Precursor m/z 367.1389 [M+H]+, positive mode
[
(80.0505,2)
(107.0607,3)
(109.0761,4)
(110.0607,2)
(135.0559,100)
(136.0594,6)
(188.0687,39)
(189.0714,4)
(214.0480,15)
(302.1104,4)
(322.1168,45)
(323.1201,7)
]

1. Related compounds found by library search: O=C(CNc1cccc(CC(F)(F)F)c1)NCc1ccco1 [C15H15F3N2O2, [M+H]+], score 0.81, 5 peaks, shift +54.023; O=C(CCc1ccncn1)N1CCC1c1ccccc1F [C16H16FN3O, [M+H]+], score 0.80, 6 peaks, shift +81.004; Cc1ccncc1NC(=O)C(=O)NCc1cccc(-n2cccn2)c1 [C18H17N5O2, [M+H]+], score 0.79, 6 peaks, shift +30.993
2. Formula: C17H17F3N4O2
3. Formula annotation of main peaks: 322.1168 C16H15F3N3O+; 302.1104 C16H14F2N3O+; 214.0480 C10H7F3NO+; 188.0687 C9H9F3N+; 135.0559 C7H7N2O+; 109.0761 C6H9N2+
4. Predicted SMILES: CC(NC(=O)c1cnn2c1CCC2)(C(N)=O)c1cccc(C(F)(F)F)c1
5. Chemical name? 2-({4H,5H,6H-pyrrolo[1,2-b]pyrazol-3-yl}formamido)-2-[3-(trifluoromethyl)phenyl]propanamide
6. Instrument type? Bruker timsTOF Pro 2
7. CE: 40 eV
8. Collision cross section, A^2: 258.1
